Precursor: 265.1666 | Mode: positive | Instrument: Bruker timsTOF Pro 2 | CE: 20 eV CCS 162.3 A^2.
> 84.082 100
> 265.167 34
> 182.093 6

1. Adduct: [M+H]+
2. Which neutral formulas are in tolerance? C10H21FN4O3 (-1.7 ppm), C13H20N4O2 (+2.6 ppm), C13H28OS2 (+4.4 ppm), C8H21ClN8 (+5.9 ppm), C12H24O6 (+7.7 ppm); 7 CHNOPSFCl formulas within 10 ppm
3. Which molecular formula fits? C13H20N4O2
4. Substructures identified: amide; secondary amine; pyrrolidine
5. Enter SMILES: Cc1noc(C2CCN(C(=O)C3(C)CCCN3)C2)n1
